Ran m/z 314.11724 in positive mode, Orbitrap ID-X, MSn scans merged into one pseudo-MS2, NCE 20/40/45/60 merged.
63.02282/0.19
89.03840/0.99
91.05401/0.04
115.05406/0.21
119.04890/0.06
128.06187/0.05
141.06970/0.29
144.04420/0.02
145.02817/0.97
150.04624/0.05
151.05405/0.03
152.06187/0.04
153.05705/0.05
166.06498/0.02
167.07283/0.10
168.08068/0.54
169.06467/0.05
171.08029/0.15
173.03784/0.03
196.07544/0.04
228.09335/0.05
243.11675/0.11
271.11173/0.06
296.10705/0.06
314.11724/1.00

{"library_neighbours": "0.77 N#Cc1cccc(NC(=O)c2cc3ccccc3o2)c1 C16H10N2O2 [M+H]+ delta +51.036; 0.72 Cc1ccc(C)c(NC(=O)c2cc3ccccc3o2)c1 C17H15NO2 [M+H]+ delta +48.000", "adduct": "[M+H]+", "formula": "C21H15NO2", "smiles": "O=C(Nc1ccc2c3c(cccc13)CC2)c1cc2ccccc2o1"}
